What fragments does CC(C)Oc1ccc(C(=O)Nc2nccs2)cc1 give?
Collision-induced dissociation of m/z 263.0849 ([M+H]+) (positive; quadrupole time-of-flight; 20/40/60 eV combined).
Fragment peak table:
DOMINANT (above 30% of base peak): 121.0288 / 163.0758
INTERMEDIATE (5-30%): 65.0389 / 93.0337
MINOR (below 5%): 263.0851
CCS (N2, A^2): 163.3
